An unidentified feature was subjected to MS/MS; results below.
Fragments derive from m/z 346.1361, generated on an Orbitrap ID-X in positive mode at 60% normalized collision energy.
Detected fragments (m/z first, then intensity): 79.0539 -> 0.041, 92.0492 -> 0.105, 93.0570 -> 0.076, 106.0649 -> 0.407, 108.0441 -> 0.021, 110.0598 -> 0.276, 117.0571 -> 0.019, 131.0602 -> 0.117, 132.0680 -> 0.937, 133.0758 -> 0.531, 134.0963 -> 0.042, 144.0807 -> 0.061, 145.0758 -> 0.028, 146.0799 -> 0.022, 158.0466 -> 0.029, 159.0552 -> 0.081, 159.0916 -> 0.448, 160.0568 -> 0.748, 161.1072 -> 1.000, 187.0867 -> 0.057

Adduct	[M+H]+
Formula	C18H17F2N3O2
Smiles	CCn1cc(NC(=O)Nc2ccc(OC(F)F)cc2)c2ccccc21
